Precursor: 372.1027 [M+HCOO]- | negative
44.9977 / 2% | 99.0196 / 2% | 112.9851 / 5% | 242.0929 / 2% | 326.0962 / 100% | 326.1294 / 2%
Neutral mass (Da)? 327.1041
Based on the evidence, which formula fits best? C17H17N3O2S
What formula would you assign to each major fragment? 326.0962 C17H16N3O2S-
Losses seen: CH2O2 (formic acid from the adduct) to 326.0962
Structure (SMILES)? c1[nH]c2ccccc2c1CCNC(=O)CNC(=O)c1cccs1
Which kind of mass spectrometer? Orbitrap ID-X
CE: NCE 15%
